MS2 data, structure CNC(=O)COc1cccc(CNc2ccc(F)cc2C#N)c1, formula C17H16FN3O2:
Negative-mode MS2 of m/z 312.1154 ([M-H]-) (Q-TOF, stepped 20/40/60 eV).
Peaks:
mzs <- c(312.1166, 254.1105, 241.0786, 135.0363, 115.0303)
intensities <- c(8.1, 100.0, 16.3, 74.1, 3.7)
annotation <- c("C17H15FN3O2-", "C15H13FN3-", "C14H10FN2O-", "C7H4FN2-", "C7H3N2-")
Ion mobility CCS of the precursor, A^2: 178.9
